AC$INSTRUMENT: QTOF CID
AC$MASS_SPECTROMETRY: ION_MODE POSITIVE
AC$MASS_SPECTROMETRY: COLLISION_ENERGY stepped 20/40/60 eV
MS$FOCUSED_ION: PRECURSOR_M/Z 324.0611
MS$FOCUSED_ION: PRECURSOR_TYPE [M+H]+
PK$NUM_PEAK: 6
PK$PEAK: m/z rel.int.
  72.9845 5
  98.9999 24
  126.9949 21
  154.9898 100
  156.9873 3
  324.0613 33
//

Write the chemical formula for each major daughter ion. 154.9898 C7H4ClO2+; 126.9949 C6H4ClO+; 98.9999 C5H4Cl+
Candidate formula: C13H13ClF3NO3
Annotated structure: O=C(c1cc(O)ccc1Cl)N1CCCC(O)(C(F)(F)F)C1
Best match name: 1-(2-chloro-5-hydroxybenzoyl)-3-(trifluoromethyl)piperidin-3-ol
